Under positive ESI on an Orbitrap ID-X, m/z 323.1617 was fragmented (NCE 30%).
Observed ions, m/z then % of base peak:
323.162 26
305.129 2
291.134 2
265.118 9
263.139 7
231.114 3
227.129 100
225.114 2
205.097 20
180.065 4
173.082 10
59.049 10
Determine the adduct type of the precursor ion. [M+H]+
Neutral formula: C17H18N6O
Resolved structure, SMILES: c1cnc(OCC2CCCN(c3ncnc4ncccc34)C2)nc1
